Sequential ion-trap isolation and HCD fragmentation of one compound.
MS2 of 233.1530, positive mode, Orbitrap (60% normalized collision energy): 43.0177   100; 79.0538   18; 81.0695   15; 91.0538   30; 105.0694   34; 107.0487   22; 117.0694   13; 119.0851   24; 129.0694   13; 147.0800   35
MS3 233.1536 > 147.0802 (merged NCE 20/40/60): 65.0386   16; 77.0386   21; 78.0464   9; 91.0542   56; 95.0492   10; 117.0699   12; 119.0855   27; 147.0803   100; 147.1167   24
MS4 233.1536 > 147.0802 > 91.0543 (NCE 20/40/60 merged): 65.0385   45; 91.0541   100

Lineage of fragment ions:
C15H21O2+ -(C5H10O)-> C10H11O+ -(C3H4O)-> C7H7+
adduct	[M+H-H2O]+
formula	C15H22O3
np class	Terpenoids / Sesquiterpenoids
smiles	CC1=CC(=O)C(=C(C)C)CC2(O)C1CCC2(C)O
name	Procurcumadiol
reported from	Curcuma phaeocaulis, Curcuma longa
